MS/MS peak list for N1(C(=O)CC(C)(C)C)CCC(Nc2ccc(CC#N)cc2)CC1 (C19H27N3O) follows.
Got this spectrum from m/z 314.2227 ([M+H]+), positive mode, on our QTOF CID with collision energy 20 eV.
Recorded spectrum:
moz = 314.2233 | y = 73 | assignment = C19H28N3O+; moz = 216.1500 | y = 73 | assignment = C13H18N3+; moz = 182.1551 | y = 15 | assignment = C11H20NO+; moz = 159.0807 | y = 11; moz = 99.0811 | y = 8 | assignment = C6H11O+; moz = 84.0810 | y = 100 | assignment = C5H10N+
CCS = 178.5
